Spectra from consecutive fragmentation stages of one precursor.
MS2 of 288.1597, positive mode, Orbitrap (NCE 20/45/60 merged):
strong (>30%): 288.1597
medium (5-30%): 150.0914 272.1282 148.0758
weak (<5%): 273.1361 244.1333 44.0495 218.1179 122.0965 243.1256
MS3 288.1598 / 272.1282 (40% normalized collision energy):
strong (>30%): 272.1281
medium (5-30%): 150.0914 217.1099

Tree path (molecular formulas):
C17H22NO3+, minus CH4 gives C16H18NO3+
Ion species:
[M+H]+
Provide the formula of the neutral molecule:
C17H21NO3
Which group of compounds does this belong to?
Phenylpyrrolidines
Give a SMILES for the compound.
COc1ccc(C23CCC(=O)C=C2N(C)CC3)cc1OC
Common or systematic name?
D7-Mesembrenone
